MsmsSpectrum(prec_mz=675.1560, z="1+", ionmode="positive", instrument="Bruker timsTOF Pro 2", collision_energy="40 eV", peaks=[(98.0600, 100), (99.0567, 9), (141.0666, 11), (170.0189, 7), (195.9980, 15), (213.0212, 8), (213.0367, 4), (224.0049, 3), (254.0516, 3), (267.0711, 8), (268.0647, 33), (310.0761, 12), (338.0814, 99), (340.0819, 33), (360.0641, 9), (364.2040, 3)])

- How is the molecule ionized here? [2M+H]+
- Suggest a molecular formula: C14H13ClFN5O2
- Major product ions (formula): 338.0814 C14H14ClFN5O2+; 99.0567 C4H7N2O+; 98.0600 C5H8NO+
- Name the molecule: 1-(3-chloro-2-fluorophenyl)-N-(1-methyl-5-oxopyrrolidin-3-yl)-1H-1,2,3-triazole-4-carboxamide
- Structural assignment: CN1CC(NC(=O)c2cn(-c3cccc(Cl)c3F)nn2)CC1=O
